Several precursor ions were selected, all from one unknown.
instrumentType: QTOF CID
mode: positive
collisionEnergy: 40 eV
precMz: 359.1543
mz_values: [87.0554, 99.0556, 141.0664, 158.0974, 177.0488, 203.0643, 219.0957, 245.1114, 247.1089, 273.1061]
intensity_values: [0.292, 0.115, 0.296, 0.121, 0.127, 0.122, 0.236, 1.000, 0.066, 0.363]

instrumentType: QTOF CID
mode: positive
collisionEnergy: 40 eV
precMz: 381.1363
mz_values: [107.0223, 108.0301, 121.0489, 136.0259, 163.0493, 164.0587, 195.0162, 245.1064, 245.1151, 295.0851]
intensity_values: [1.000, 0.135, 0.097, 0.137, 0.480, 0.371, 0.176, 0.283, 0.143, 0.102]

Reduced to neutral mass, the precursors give 358.1470 from 359.1543 as [M+H]+; 358.1471 from 381.1363 as [M+Na]+.
Question: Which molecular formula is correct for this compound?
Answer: C18H22N4O2S
Question: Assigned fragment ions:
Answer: from the [M+Na]+ precursor, 108.0301 C3H5N2NaO+, 107.0223 C3H4N2NaO+
Question: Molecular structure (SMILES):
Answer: n1(-c2ccccc2C(C)C)ccnc1SC(C)C(=O)N1CCNC1=O
